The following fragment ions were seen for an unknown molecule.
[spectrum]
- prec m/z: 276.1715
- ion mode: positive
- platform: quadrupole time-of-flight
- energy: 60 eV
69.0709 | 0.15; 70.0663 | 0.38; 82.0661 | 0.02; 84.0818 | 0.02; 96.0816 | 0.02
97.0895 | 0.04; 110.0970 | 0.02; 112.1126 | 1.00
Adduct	[M+H]+
Neutral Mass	275.1634
Precursor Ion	C15H22N3O2+
Fragments	112.1126 C7H14N+; 97.0895 C6H11N+; 70.0663 C4H8N+; 69.0709 C5H9+
Formula	C15H21N3O2
Rdbe	7
Smiles	n1c(-c2cc(C)oc2C)noc1CN1CCC(C)CC1
